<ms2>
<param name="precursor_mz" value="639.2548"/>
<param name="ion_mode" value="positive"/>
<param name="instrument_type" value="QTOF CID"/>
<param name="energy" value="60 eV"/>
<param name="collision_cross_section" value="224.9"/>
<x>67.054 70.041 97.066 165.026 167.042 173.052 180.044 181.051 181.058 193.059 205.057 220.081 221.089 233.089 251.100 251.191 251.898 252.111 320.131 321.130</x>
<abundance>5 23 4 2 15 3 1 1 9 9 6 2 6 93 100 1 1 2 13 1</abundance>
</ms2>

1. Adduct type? [2M+H]+
2. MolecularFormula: C15H15F2N5O
3. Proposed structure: N#Cc1cc(F)c(N2CCCC(O)(Cn3ccnn3)C2)c(F)c1
4. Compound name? 3,5-difluoro-4-{3-hydroxy-3-[(1H-1,2,3-triazol-1-yl)methyl]piperidin-1-yl}benzonitrile
